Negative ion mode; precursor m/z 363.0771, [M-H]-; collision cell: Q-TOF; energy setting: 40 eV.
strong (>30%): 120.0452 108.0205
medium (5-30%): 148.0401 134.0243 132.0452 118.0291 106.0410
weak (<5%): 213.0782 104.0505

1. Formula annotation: C15H16N4O5S
2. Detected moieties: amide; benzene ring; pyrazole
3. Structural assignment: CS(=O)(=O)CCn1ccc(NC(=O)Cn2c(=O)oc3ccccc32)n1
